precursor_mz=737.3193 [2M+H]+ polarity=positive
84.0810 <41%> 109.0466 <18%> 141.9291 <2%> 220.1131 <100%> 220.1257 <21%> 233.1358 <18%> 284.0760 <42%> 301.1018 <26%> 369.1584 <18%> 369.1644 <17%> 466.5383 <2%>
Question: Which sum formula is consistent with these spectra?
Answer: C18H25FN2O3S
Question: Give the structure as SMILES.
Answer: O=C(Cc1ccc(F)cc1)N1CCCC(S(=O)(=O)NC2CCCC2)C1
Question: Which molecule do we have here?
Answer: N-cyclopentyl-1-[2-(4-fluorophenyl)acetyl]piperidine-3-sulfonamide
Question: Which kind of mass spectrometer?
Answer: Bruker timsTOF Pro 2
Question: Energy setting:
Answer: 60 eV
Question: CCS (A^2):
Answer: 272.1
